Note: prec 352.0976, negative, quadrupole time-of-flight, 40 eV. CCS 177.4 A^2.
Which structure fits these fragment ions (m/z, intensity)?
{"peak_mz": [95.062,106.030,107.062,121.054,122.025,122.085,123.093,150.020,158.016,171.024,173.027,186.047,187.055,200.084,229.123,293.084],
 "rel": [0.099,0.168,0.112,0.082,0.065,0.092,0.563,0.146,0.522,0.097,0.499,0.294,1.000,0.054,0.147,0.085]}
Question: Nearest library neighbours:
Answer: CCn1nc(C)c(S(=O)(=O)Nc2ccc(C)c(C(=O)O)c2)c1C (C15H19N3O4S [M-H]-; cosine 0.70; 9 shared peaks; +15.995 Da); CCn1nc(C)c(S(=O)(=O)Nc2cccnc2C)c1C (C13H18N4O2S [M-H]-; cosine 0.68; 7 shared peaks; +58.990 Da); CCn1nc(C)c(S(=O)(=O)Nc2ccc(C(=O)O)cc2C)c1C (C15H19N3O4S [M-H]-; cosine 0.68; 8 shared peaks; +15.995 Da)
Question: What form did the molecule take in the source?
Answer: [M-H]-
Question: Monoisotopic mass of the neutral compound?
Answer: 353.1045
Question: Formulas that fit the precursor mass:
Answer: C10H22F2NO8P (-0.7 ppm), C15H19N3O5S (+0.9 ppm), C13H21F2N3O2S2 (+1.6 ppm), C19H19N3S2 (+8.0 ppm); 95 CHNOPSFCl formulas within 10 ppm
Question: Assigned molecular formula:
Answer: C15H19N3O5S
Question: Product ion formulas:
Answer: 186.047 C7H10N2O2S-, 150.020 C7H4NO3-, 123.093 C7H11N2-, 107.062 C6H7N2-, 106.030 C6H4NO-
Question: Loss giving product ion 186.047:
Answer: C8H8NO3
Question: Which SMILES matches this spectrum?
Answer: c1cc(C(=O)O)cc(NS(=O)(=O)c2c(C)nn(CC)c2C)c1OC
Question: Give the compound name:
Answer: 3-(1-ethyl-3,5-dimethyl-1H-pyrazole-4-sulfonamido)-4-methoxybenzoic acid
